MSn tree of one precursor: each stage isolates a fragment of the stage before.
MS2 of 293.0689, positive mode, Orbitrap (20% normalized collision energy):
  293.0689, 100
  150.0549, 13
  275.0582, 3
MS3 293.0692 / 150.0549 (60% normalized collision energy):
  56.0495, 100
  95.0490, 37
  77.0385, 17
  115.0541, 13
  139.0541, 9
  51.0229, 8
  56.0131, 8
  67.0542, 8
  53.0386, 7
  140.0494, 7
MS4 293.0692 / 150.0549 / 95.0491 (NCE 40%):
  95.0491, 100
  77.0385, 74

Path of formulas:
C14H14ClN2O3+, minus C6H6ClNO gives C8H8NO2+, minus C2HNO gives C6H7O+
Ion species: [M+H]+
Predicted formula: C14H13ClN2O3
Can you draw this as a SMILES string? CCc1cc(C(=O)Nc2ccc(Cl)cc2O)cc(=O)[nH]1
